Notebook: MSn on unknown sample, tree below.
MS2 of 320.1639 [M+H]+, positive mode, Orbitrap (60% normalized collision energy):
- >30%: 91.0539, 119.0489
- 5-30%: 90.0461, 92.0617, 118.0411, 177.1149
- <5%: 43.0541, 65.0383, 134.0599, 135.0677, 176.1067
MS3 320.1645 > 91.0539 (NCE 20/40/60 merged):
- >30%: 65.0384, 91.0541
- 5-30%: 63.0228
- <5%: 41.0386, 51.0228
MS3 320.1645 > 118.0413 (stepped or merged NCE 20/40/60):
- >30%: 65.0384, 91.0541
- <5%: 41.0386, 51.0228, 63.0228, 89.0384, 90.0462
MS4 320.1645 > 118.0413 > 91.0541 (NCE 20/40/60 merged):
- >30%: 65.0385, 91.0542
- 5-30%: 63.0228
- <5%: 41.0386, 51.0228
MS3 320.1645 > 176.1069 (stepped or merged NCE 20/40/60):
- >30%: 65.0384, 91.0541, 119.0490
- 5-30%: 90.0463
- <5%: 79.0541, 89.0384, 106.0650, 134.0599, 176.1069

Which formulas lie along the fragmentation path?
C21H22NO2+ -(C14H15NO2)-> C7H7+
C21H22NO2+ -(C13H16NO)-> C8H6O+
C21H22NO2+ -(C10H8O)-> C11H14NO+
Formula: C21H21NO2
Smiles: CCCNC(=O)c1cccc(COc2ccc3ccccc3c2)c1
